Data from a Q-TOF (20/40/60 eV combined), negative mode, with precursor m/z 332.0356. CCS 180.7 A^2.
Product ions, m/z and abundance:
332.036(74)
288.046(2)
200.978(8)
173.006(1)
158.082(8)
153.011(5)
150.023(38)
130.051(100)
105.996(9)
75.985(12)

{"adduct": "[M-H]-", "neutral_mass": "333.0438", "precursor_ion": "C13H15ClNO5S-", "fragments": "150.023 C4H8NO3S-; 130.051 C5H8NO3-; 75.985 CH2NOS-", "formula": "C13H16ClNO5S", "rdbe": "6", "groups": "carboxylic acid; sulfonamide; benzene ring; morpholine; aryl chloride", "smiles": "c1(Cl)cccc(CCS(=O)(=O)N2CCOC(C(=O)O)C2)c1"}
